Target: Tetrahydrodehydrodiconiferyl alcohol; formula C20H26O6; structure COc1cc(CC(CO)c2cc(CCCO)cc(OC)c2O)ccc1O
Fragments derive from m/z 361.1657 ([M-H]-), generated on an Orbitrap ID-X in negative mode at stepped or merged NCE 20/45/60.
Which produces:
strong (>30%): 361.165 [C20H25O6-] 180.078 [C10H12O3-]
medium (5-30%): 135.044 [C8H7O2-] 331.154 [C19H23O5-] 194.057 328.131 [C19H20O5-] 192.078 [C11H12O3-] 343.154 [C20H23O5-] 179.071 [C10H11O3-] 161.060 [C10H9O2-] 313.107 [C18H17O5-] 212.068 194.094 [C11H14O3-] 122.037 [C7H6O2-] 149.060 [C9H9O2-]
weak (<5%): 163.039 [C9H7O3-]
